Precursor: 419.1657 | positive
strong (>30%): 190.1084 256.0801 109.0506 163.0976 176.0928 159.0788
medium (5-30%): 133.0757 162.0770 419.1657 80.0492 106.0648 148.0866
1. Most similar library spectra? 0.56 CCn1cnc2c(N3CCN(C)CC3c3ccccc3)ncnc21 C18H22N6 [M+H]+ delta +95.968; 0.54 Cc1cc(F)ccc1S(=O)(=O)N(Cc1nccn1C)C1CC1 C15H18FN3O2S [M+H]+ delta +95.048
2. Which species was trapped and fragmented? [M+H]+
3. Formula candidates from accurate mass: C17H25F2N4O4P (+0.7 ppm), C19H23FN6O2S (-0.7 ppm), C17H17F3N10 (-1.3 ppm), C21H27ClN4OS (-2.4 ppm), C10H23F5N6O6 (-3.6 ppm); 83 CHNOPSFCl formulas within 5 ppm
4. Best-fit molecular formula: C17H17F3N10
5. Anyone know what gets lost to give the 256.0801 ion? C7H9N5
6. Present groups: piperazine; pyrimidine; trifluoromethyl
7. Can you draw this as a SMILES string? Cc1nc2ncnn2c(N2CCN(c3ccc4nnc(C(F)(F)F)n4n3)CC2)c1C
8. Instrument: Orbitrap ID-X
9. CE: NCE 60
